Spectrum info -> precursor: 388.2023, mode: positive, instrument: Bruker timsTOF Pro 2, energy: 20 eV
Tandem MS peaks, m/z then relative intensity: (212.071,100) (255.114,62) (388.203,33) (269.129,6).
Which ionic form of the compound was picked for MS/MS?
[M+H]+
Which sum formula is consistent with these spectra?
C24H25N3O2
Any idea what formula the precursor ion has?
C24H26N3O2+
Proposed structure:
O=C(c1ccc(Oc2cc(C)ccn2)cc1)N1CCN(C)CC1c1ccccc1
